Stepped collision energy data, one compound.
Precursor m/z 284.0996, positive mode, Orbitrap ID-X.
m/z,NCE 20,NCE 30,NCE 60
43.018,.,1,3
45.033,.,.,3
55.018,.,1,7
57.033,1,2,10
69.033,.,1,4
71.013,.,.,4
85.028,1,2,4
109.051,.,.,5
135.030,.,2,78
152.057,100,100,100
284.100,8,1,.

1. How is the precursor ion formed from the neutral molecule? [M+H]+
2. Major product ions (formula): 152.057 C5H6N5O+, 135.030 C5H3N4O+
3. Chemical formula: C10H13N5O5
4. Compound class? Purine nucleosides
5. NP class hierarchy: Carbohydrates > Nucleosides
6. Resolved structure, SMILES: Nc1[nH]c(=O)nc2c1ncn2C1OC(CO)C(O)C1O
7. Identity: isoguanosine
